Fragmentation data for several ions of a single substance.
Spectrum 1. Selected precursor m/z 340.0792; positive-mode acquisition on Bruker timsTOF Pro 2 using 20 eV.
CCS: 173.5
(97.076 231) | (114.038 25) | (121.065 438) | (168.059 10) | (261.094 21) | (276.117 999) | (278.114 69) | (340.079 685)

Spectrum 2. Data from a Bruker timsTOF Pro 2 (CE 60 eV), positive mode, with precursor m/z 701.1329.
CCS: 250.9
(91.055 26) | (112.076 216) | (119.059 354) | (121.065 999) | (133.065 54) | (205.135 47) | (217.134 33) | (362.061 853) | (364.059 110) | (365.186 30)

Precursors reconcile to 339.0719 from 340.0792 as [M+H]+; 339.0718 from 701.1329 as [2M+Na]+.
{"formula": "C14H17N3O3S2", "fragments": "from the [M+H]+ precursor, 121.065 C8H9O+", "smiles": "COc1cccc(CS(=O)(=O)c2nnc(N3CCCC3)s2)c1", "name": "2-[(3-methoxyphenyl)methanesulfonyl]-5-(pyrrolidin-1-yl)-1,3,4-thiadiazole"}
